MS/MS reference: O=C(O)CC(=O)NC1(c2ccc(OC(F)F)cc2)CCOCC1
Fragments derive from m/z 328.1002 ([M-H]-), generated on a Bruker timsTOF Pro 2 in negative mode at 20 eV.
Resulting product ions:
• 157.047 | 18
• 211.094 | 4
• 241.105 | 15
• 284.110 | 100
CCS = 177.8
